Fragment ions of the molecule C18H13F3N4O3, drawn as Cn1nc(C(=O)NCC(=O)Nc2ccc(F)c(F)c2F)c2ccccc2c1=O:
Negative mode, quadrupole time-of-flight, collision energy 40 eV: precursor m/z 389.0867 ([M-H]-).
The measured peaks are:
>30%: 102.035	146.023	154.011. 5-30%: 156.032	159.058	181.022	209.017. <5%: 106.009	171.055	183.045	189.066	215.046	229.022	242.056.
Ion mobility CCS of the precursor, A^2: 188.1
